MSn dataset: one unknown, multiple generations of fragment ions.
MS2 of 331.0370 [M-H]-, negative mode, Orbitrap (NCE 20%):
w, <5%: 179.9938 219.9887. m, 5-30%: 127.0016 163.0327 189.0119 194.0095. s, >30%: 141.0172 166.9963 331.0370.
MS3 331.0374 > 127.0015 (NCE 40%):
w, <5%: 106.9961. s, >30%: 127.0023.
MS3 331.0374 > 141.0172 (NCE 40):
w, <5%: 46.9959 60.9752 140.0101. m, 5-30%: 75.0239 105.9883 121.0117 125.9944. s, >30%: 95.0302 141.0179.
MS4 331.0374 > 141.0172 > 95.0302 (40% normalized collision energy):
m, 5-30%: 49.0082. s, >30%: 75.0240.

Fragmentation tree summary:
C16H12FN2OS2- -(C10H8N2OS)-> C6H4FS-
C16H12FN2OS2- -(C9H6N2OS)-> C7H6FS- -(CH2S)-> C6H4F-
Formula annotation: C16H13FN2OS2
Canonical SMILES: c1cc(SCC(=O)Nc2ccc3sc(C)nc3c2)ccc1F
